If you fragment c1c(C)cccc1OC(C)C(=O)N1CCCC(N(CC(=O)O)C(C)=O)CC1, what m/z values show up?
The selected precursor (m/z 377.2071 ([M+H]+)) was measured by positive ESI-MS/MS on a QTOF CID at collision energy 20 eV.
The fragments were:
96.081   3% | 98.097   5% | 135.081   7% | 152.108   6% | 215.140   5% | 227.140   13% | 241.156   3% | 260.165   49% | 269.150   7% | 289.191   5% | 335.197   100% | 377.208   86%
Ion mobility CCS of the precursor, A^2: 189.5
